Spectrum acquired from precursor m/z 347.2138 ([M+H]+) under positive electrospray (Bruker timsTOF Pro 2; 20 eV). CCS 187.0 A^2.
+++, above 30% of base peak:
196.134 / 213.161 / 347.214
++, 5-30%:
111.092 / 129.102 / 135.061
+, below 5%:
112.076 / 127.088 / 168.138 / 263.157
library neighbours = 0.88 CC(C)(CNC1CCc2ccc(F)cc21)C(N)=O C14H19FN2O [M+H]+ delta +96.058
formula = C20H27FN2O2
rdbe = 8
groups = amide, benzene ring, piperidine, aryl fluoride
smiles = CC(C)(C)C(=O)N1CCCC(C(=O)NC2CCc3c(F)cccc32)C1
